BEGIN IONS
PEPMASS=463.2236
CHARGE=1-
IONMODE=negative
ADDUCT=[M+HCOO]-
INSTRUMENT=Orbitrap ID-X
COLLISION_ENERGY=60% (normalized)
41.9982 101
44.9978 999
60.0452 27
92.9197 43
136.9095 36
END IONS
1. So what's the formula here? C18H34N4O5S
2. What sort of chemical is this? Organoheterocyclic compounds > Biotin and derivatives
3. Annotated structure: C(CCC1SCC2NC(=O)NC21)CC(=O)NCCOCCOCCOCCN
4. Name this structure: Biotin-PEG3-Amine
